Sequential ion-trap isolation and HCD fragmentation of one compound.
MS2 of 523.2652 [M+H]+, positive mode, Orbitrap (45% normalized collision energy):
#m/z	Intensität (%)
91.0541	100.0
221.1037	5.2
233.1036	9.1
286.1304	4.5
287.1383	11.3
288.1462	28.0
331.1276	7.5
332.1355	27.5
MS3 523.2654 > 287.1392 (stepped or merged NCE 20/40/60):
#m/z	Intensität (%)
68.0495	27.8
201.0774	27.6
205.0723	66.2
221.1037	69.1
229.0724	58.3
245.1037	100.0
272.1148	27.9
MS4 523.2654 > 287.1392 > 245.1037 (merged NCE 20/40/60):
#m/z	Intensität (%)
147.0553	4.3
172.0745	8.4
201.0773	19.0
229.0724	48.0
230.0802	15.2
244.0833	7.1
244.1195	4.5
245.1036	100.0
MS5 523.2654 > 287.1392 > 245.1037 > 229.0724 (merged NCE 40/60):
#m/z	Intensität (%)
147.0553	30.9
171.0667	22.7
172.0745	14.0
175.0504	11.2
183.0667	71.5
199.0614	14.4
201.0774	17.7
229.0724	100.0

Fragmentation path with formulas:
C27H35N6O5+ -(C11H16N4O2)-> C16H19N2O3+ -(C2H4N)-> C14H15NO3+ -(CH4)-> C13H11NO3+
formula	C27H34N6O5
smiles	COc1cc2nc(N3CCN(C(=O)OCc4ccccc4)C(C(=O)NC(C)(C)C)C3)nc(N)c2cc1OC
